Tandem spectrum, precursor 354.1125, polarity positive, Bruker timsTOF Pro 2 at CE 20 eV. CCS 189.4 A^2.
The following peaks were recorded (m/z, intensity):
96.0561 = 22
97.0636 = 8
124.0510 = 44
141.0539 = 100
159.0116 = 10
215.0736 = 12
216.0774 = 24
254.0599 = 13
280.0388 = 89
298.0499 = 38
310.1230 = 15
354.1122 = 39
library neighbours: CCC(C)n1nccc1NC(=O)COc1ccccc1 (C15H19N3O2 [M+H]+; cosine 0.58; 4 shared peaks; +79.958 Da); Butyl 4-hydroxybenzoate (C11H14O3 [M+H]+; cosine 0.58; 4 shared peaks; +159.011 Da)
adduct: [M+H]+
candidate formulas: C15H19N3O5S (+1.9 ppm), C13H13F6N5 (-6.5 ppm), C11H21FN5O3PS (-9.8 ppm); 93 CHNOPSFCl formulas within 10 ppm
formula: C15H19N3O5S
rdbe: 8
smiles: CCC(C)Oc1cccc(S(=O)(=O)Nc2cnn(C)c2C(=O)O)c1
